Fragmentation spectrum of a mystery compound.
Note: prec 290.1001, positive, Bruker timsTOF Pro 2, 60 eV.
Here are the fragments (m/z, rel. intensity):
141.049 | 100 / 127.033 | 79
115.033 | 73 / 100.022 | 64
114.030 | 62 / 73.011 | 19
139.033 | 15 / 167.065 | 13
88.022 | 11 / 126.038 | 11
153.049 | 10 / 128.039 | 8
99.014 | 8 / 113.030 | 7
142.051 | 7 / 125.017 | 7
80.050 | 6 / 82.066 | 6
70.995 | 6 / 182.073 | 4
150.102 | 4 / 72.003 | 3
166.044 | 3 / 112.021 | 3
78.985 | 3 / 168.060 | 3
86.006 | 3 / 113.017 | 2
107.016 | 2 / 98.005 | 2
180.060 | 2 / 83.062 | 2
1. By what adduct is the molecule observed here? [M+H]+
2. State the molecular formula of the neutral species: C11H19N3O2S2
3. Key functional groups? tertiary amine, aniline nitrogen, piperazine, thiazole
4. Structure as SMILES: Cc1csc(N2CCN(CCS(C)(=O)=O)CC2)n1
